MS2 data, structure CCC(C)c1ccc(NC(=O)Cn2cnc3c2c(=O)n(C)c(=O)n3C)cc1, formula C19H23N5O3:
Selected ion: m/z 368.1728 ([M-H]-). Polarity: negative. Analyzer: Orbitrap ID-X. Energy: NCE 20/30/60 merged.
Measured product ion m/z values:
79.030:2 122.036:8 136.051:51 164.034:27 179.057:100 193.073:11 368.171:92
